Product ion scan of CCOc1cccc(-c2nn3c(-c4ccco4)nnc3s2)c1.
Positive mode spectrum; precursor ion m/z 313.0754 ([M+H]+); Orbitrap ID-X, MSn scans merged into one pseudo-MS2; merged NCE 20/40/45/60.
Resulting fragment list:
[65.0384, 63] [81.0332, 183] [91.0540, 79] [94.0285, 200] [105.0444, 65] [106.0649, 56] [109.0646, 50] [134.0472, 105] [161.0709, 75] [226.0614, 45] [285.0444, 104] [313.0755, 999]
